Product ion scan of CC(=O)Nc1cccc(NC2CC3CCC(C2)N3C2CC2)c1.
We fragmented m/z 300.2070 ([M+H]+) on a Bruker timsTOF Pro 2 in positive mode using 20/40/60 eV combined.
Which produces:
strong (>30%): 124.113 [C8H14N+] 300.207 [C18H26N3O+]
medium (5-30%): 68.050 [C4H6N+] 79.054 [C6H7+] 81.070 [C6H9+] 82.065 [C5H8N+]
weak (<5%): 91.054 [C7H7+] 108.082 [C7H10N+]
CCS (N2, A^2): 178.0
